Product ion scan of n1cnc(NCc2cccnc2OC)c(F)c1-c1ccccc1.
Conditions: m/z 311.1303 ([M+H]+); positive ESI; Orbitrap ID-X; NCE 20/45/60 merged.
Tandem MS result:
strong: 110.0595 122.0595 311.1301. medium: 65.0382 92.0490 94.0647.
